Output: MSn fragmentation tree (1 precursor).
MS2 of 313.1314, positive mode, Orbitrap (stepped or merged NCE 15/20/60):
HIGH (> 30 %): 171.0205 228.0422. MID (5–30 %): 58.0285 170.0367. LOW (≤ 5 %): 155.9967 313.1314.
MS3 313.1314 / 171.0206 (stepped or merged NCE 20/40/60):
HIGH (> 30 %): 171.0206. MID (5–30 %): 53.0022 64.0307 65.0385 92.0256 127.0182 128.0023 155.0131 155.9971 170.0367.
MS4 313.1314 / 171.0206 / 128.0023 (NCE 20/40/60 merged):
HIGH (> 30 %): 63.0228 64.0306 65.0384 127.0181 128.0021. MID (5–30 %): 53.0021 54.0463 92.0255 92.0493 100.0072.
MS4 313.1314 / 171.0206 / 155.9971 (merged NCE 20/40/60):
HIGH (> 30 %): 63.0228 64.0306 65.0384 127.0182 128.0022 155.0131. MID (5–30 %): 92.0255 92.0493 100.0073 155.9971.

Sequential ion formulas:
C15H22ClN2O3+, minus C7H14N2O gives C8H8ClO2+, minus C2H3O gives C6H5ClO+
C15H22ClN2O3+, minus C7H14N2O gives C8H8ClO2+, minus CH3 gives C7H5ClO2+
Question: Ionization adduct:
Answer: [M+H]+
Question: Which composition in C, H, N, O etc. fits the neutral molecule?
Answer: C15H21ClN2O3
Question: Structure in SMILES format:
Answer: COc1cc(CNC2CCCC2)cc(Cl)c1OCC(N)=O
